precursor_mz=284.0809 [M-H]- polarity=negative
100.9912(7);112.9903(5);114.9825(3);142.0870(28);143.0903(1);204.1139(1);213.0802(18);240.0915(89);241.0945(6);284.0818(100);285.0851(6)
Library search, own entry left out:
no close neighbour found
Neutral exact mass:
285.0880
Which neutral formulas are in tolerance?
C12H16ClN3O3 (+0.6 ppm), C10H20FNO3S2 (+4.6 ppm), C13H19NO2S2 (+8.6 ppm); 31 CHNOPSFCl formulas within 10 ppm
So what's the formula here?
C12H16ClN3O3
What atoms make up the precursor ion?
C12H15ClN3O3-
Characteristic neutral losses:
CO2 (carbon dioxide) to 240.0915
Any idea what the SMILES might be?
O=C(O)C1N(C(=O)Cn2cc(Cl)cn2)CCC1(C)C
Instrument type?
Bruker timsTOF Pro 2
Which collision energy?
20 eV
CCS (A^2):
165.0
